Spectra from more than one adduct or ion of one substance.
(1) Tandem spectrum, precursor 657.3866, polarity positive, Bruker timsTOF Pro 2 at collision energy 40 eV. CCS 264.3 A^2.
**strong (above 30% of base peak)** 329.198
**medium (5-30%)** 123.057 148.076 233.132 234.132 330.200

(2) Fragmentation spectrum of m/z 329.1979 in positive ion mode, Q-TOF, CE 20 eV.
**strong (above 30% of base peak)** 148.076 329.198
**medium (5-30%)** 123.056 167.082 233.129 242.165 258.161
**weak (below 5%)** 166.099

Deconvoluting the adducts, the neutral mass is 328.1897 from 657.3866 as [2M+H]+; 328.1906 from 329.1979 as [M+H]+.
What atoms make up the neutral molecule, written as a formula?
C18H24N4O2
Product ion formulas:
from the [2M+H]+ precursor, 329.198 C18H25N4O2+, 148.076 C9H10NO+
Structure, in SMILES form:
CCn1cc(C2CN(C(=O)c3ccc(N(C)C)cc3)CCO2)cn1
